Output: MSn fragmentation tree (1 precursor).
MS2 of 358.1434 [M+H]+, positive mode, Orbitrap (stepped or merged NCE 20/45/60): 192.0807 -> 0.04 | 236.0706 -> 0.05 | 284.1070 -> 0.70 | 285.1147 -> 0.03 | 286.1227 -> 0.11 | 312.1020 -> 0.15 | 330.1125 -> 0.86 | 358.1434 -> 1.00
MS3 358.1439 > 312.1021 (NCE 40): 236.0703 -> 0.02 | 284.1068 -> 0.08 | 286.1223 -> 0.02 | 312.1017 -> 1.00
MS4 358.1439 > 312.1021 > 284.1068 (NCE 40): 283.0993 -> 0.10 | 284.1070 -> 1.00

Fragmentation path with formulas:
C23H20NO3+ -(C2H6O)-> C21H14NO2+ -(CO)-> C20H14NO+
FORMULA: C23H19NO3
SMILES: CCOC(=O)Cc1cc(-c2ccccc2O)nc2ccc3ccccc3c12
